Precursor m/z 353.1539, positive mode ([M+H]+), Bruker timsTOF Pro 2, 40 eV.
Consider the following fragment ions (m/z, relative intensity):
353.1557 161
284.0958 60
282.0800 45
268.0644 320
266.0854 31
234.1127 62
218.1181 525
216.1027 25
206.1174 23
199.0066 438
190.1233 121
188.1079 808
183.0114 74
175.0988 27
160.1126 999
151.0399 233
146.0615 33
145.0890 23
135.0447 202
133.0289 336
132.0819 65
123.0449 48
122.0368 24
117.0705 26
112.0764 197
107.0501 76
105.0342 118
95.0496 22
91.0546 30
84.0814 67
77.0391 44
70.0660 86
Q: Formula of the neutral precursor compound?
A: C17H24N2O4S
Q: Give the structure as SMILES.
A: N1(C(=O)c2ccc(OC)c(S(=O)(=O)N3CCCC3)c2)CCCCC1
Q: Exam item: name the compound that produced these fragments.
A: 1-[4-methoxy-3-(pyrrolidine-1-sulfonyl)benzoyl]piperidine
